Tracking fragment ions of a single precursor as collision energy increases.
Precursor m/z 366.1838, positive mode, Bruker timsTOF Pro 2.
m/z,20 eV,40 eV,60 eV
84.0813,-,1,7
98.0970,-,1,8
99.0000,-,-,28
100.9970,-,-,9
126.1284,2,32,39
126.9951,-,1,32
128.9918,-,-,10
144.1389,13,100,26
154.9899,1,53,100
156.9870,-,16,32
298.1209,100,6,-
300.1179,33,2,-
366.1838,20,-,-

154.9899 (C7H4ClO2+) becomes the base peak at high energy, while 298.1209 (C15H21ClNO3+) holds that role at low energy.
{"adduct": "[M+H]+", "fragments": "298.1209 C15H21ClNO3+, 154.9899 C7H4ClO2+, 144.1389 C8H18NO+, 126.9951 C6H4ClO+, 126.1284 C8H16N+, 99.0000 C5H4Cl+", "formula": "C20H28ClNO3", "smiles": "c1(Cl)ccc(OC2CCCC2)c(C(=O)N2CCC(CO)(CCC)C2)c1"}
